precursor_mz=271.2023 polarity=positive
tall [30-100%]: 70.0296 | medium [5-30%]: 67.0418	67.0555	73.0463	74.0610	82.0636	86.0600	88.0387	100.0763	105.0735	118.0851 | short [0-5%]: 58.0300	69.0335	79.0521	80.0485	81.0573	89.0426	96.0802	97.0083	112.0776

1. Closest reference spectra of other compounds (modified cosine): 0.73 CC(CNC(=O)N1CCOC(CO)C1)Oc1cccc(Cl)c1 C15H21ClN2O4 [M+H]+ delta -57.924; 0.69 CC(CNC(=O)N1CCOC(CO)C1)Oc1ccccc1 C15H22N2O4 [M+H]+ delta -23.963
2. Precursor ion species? [M+H]+
3. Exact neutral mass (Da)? 270.1943
4. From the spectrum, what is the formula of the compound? C14H26N2O3
5. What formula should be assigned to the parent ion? C14H27N2O3+
6. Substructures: urea; morpholine
7. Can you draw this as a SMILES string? CN(C(=O)N1CCOC(COCC2CC2)C1)C(C)C
8. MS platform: Bruker timsTOF Pro 2
9. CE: 60 eV
10. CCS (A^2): 161.9
